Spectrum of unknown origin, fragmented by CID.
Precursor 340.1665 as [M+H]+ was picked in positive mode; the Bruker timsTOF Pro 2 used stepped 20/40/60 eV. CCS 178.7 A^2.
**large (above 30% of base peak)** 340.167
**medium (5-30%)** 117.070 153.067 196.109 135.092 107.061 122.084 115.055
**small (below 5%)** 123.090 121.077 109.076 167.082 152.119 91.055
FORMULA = C19H21N3O3
NAME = (3RS,4RS)-1-[(1R)-2,3-dihydro-1H-indene-1-carbonyl]-4-(1-methyl-1H-imidazol-5-yl)pyrrolidine-3-carboxylic acid
SMILES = Cn1cncc1C1CN(C(=O)C2CCc3ccccc32)CC1C(=O)O
